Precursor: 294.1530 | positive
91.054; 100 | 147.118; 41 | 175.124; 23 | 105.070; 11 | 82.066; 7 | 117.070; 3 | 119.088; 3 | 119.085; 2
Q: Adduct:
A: [M+H-H2O]+
Q: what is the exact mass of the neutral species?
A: 311.1555
Q: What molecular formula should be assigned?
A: C16H25NO3S
Q: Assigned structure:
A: CC(C)CCc1ccc(S(=O)(=O)N2CCC(O)CC2)cc1
Q: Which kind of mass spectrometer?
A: Bruker timsTOF Pro 2
Q: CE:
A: 40 eV
Q: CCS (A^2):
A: 172.6
